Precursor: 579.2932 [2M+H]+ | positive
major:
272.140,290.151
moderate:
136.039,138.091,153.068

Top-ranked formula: C15H19N3O3. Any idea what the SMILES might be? Cc1ccc(C(=O)NC2CCC(=O)NC23CCC3)c(=O)[nH]1. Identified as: 6-methyl-2-oxo-N-{6-oxo-5-azaspiro[3.5]nonan-9-yl}-1,2-dihydropyridine-3-carboxamide. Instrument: Bruker timsTOF Pro 2. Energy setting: 40 eV. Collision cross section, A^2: 226.9.
